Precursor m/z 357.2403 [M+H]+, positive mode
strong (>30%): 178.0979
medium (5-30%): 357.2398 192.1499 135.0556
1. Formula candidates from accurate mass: C19H28N6O (+1.6 ppm), C24H30F2 (+4.1 ppm), C13H30F2N6O3 (-4.8 ppm), C14H28F4N6 (+5.2 ppm), C13H33ClN6O3 (+7.7 ppm); 27 CHNOPSFCl formulas within 10 ppm
2. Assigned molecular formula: C19H28N6O
3. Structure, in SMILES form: C1CCN(C)C(c2cnn(C)c2)C1CN(C)c1ncccc1C(=O)NC
4. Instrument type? Bruker timsTOF Pro 2
5. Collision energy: 20 eV
6. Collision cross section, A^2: 182.5
